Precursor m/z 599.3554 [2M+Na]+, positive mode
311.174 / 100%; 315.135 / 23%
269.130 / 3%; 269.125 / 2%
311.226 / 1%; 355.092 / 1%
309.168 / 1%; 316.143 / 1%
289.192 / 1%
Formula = C17H24N2O2
Instrument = Bruker timsTOF Pro 2
Collision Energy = stepped 20/40/60 eV
Ccs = 231.5
